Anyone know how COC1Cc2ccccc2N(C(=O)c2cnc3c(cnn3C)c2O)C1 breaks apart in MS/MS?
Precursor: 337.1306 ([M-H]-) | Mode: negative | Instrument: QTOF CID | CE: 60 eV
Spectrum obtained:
79.030[3]
91.030[6]
118.040[21]
119.025[8]
119.048[10]
128.050[100]
130.066[25]
131.012[19]
133.028[30]
144.046[2]
146.035[51]
147.043[70]
148.051[19]
216.057[20]
271.063[5]
272.069[4]
